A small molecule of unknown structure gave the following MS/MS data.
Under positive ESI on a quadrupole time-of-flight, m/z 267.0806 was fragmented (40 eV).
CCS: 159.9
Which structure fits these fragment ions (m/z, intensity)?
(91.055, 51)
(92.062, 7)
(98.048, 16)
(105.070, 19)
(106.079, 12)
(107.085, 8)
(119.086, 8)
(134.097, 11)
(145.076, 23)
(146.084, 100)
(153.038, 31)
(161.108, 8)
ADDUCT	[M+H]+
NEUTRAL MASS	266.0725
FORMULA	C12H14N2O3S
RDBE	7
GROUPS	benzene ring
SMILES	Cc1nc(CS(=O)(=O)c2ccc(C)c(C)c2)no1
